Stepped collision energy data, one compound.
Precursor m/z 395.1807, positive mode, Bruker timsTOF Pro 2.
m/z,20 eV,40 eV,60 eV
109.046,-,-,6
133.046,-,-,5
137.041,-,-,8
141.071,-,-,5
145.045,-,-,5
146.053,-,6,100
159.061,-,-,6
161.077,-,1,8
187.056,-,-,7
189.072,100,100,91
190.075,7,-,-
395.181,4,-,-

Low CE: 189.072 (C12H10FO+) most intense. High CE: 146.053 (C10H7F+) most intense.
Precursor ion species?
[M+H]+
Major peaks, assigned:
189.072 C12H10FO+, 146.053 C10H7F+
MolecularFormula:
C20H27FN2O3S
Resolved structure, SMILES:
Cc1c(F)cccc1-c1ccc(CN2CCCC(CN(C)S(C)(=O)=O)C2)o1
Proper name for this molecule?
N-[(1-{[5-(3-fluoro-2-methylphenyl)furan-2-yl]methyl}piperidin-3-yl)methyl]-N-methylmethanesulfonamide
